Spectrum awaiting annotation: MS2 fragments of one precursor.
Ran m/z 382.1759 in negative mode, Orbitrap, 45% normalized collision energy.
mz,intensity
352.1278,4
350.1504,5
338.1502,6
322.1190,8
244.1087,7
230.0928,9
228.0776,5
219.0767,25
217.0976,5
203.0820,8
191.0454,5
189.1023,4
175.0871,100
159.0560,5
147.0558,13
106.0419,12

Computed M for [M-H]-: 382.1759 + 1.0073 = 383.1832
36 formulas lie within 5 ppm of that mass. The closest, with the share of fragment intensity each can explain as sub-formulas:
C14H22FN9O3 +0.6 ppm, 98%
C15H26N7O3P -0.8 ppm, 98%
C16H26ClN7O2 -1.2 ppm, 96%
C19H27F2N3OS -2.9 ppm, 90%
C21H25N3O4 -3.5 ppm, 98%
Coverage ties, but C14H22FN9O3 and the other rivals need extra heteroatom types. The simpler C21H25N3O4 is right (-3.5 ppm; RDBE 11).
Identify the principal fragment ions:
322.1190 C18H16N3O3-, loss of C3H8O
244.1087 C13H14N3O2-, loss of C8H10O2
230.0928 C12H12N3O2-, loss of C9H12O2
219.0767 C11H11N2O3-, loss of C10H13NO
203.0820 C11H11N2O2-, loss of C10H13NO2
175.0871 C10H11N2O-, loss of C11H13NO3
147.0558 C8H7N2O-, loss of C13H17NO3
Here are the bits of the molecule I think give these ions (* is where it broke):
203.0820 *C(=O)c1ccc2c(c1)NC(=O)C(C)N2C
175.0871 *c1ccc2c(c1)NC(=O)C(C)N2C
These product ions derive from COc1ccccc1CN(CCO)C(=O)c1ccc2c(c1)NC(=O)C(C)N2C, molecular formula C21H25N3O4.
